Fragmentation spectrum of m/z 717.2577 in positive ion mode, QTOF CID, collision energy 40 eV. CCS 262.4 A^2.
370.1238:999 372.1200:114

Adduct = [2M+Na]+
Formula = C14H25N3O3S2
